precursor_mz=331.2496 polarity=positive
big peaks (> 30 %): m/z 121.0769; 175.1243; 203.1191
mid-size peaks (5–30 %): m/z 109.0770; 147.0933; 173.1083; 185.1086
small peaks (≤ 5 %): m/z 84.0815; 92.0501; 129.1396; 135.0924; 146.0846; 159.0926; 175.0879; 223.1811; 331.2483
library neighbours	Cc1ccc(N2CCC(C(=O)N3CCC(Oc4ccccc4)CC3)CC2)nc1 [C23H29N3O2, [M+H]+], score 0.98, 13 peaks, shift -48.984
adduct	[M+H]+
neutral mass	330.2420
formula	C19H30N4O
fragments	203.1191 C12H15N2O+, 175.1243 C11H15N2+, 121.0769 C7H9N2+
groups	amide, tertiary amine, pyridine, piperidine, pyrrolidine
smiles	Cc1ccc(N2CCC(C(=O)N3CCC(CN(C)C)C3)CC2)nc1
instrument	Bruker timsTOF Pro 2
collision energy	40 eV
ccs	186.1
